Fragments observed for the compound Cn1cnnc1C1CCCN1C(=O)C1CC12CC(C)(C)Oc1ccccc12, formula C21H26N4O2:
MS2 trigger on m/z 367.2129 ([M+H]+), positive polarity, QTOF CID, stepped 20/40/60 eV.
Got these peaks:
m/z;intensità;assegnazione
70.067;0.08;C4H8N+
84.057;0.39;C3H6N3+
131.050;0.22;C9H7O+
153.114;0.28;C7H13N4+
159.045;0.11;C10H7O2+
160.053;0.11;C8H6N3O+
173.060;0.15;C11H9O2+
179.086;0.16;C14H11+
197.097;0.15;C14H13O+
215.107;0.29;C14H15O2+
349.203;0.15;C21H25N4O+
367.214;1.00;C21H27N4O2+
